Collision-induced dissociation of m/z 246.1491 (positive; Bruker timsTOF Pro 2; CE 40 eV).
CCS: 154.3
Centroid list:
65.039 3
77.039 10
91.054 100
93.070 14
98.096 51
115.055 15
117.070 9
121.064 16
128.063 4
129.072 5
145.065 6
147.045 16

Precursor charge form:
[M+H-NH3]+
What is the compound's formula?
C15H22N2O2
Tentative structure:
CC1CCN(C(=O)COc2cccc(CN)c2)CC1
